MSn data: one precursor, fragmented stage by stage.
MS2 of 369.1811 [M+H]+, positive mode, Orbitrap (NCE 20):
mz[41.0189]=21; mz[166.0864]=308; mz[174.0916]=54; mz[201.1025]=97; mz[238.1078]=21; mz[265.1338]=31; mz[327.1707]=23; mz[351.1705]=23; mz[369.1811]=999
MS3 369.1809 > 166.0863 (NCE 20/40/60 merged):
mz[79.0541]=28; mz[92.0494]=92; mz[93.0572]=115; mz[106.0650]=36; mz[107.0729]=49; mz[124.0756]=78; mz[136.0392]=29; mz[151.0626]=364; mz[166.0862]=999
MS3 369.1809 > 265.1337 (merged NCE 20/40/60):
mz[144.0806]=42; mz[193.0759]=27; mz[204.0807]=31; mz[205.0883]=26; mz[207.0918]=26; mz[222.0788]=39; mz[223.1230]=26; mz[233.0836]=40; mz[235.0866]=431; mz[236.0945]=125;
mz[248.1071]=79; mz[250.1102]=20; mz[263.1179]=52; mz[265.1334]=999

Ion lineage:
C21H25N2O4+ -(C12H13NO2)-> C9H12NO2+
C21H25N2O4+ -(C4H8O3)-> C17H17N2O+
FORMULA	C21H24N2O4
NP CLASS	Alkaloids / Tryptophan alkaloids
SMILES	C12(O)CC3C(=CC)CN1C(Cc1c2[nH]c2ccccc12)C3(CO)C(=O)OC
NAME	19Z-16-epi-Voacarpine
